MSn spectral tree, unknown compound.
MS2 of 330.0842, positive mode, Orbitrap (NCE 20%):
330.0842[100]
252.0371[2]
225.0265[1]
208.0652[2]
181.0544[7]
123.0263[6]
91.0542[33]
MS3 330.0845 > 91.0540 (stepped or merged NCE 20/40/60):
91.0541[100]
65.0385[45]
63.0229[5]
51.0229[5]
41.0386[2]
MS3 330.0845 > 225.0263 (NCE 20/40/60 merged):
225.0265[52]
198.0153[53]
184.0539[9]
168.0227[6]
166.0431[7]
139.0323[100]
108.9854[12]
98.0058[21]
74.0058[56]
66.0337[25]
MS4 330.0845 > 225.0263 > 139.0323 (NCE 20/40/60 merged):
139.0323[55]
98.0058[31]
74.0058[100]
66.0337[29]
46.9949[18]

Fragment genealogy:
C15H16N5S2+ -(C8H9N5S2)-> C7H7+
Adduct: [M+H]+
Formula: C15H15N5S2
Smiles: c1(SC)nc(C)cc(-n2cnc(SCc3ccccc3)n2)n1
